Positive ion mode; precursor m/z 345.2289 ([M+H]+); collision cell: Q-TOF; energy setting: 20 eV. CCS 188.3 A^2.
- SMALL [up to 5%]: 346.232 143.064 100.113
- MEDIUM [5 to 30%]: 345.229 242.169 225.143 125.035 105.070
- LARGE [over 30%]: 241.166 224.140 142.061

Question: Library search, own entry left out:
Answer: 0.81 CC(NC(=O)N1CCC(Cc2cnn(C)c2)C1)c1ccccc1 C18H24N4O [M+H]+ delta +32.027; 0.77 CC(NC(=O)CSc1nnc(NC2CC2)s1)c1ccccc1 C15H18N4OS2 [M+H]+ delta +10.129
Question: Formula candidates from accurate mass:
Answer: C11H30ClFN8O (+0.3 ppm), C19H28N4O2 (+1.2 ppm), C12H25FN10O (+5.6 ppm); 23 CHNOPSFCl formulas within 10 ppm
Question: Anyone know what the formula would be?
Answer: C19H28N4O2
Question: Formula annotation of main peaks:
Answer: 241.166 C11H21N4O2+; 224.140 C11H18N3O2+; 142.061 C5H8N3O2+; 125.035 C5H5N2O2+; 105.070 C8H9+
Question: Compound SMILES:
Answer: CCC(CC)(CNC(=O)c1cc(O)n(C)n1)NC(C)c1ccccc1
Question: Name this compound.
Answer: N-{2-ethyl-2-[(1-phenylethyl)amino]butyl}-5-hydroxy-1-methyl-1H-pyrazole-3-carboxamide
